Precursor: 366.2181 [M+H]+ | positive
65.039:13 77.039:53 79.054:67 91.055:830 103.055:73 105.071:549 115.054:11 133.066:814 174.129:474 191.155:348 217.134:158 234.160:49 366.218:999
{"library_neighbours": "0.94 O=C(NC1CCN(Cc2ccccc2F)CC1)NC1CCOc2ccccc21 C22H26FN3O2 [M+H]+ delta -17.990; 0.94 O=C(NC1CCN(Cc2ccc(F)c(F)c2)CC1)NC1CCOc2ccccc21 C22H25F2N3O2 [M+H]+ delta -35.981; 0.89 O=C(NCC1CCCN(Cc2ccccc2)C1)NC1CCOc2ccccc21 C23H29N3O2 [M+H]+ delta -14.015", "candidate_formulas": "C15H27N9S (-0.5 ppm), C22H27N3O2 (+1.4 ppm), C17H33FNO4P (-6.3 ppm); 35 CHNOPSFCl formulas within 10 ppm", "formula": "C22H27N3O2", "fragments": "133.066 C9H9O+; 105.071 C8H9+; 91.055 C7H7+", "smiles": "O=C(NC1CCN(Cc2ccccc2)CC1)NC1CCOc2ccccc21", "instrument": "Bruker timsTOF Pro 2", "collision_energy": "20/40/60 eV combined", "ccs": "190.1"}
